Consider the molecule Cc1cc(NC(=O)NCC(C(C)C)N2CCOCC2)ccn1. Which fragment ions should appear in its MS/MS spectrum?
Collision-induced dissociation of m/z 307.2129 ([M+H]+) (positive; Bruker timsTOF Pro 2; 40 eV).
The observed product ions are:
88.076	3
100.076	6
109.076	7
135.056	100
156.139	3
199.145	3
Ion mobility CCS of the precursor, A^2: 177.5
